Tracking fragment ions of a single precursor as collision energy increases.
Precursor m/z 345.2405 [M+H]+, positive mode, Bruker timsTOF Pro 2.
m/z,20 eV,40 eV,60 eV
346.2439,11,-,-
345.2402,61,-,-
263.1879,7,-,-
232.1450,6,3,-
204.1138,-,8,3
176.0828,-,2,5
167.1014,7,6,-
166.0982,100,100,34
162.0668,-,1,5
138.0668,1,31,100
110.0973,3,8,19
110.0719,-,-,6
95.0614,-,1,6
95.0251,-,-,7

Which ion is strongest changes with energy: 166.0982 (C8H12N3O+) at the low end, 138.0668 (C6H8N3O+) at the high end.
Elemental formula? C18H28N6O. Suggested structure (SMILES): CCOc1cncc(N(C)CC2CCCN(C)C2c2ccnn2C)n1. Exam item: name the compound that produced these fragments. 6-ethoxy-N-methyl-N-{[(2R,3S)-1-methyl-2-(1-methyl-1H-pyrazol-5-yl)piperidin-3-yl]methyl}pyrazin-2-amine.
